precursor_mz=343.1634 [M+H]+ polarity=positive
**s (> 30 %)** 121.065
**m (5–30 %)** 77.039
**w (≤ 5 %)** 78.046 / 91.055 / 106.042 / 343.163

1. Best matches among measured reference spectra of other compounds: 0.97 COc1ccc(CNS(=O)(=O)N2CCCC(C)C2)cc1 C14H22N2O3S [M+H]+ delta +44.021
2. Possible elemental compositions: C10H21F3N8S (-0.2 ppm), C17H21F3N2O2 (+1.8 ppm), C11H24ClFN6O3 (-6.2 ppm); 55 CHNOPSFCl formulas within 10 ppm
3. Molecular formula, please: C17H21F3N2O2
4. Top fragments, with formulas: 121.065 C8H9O+, 91.055 C7H7+, 78.046 C6H6+, 77.039 C6H5+
5. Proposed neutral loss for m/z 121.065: C9H13F3N2O
6. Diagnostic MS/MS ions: 121.065 = methoxybenzyl; 91.055 = benzyl/tropylium; 77.039 = phenyl
7. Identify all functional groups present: amide, methoxy, secondary amine, benzene ring, pyrrolidine, trifluoromethyl
8. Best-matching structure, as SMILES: COc1ccc(CN(C(=O)C2CNCC2C(F)(F)F)C2CC2)cc1
9. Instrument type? Bruker timsTOF Pro 2
10. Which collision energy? stepped 20/40/60 eV
11. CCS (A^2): 177.4
